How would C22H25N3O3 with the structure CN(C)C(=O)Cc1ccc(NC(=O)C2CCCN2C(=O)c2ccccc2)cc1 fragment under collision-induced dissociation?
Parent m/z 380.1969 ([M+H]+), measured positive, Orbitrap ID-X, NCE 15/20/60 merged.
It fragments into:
#1 95.049:5
#2 105.034:100 (C7H5O+)
#3 174.092:62 (C11H12NO+)
#4 202.086:67 (C12H12NO2+)
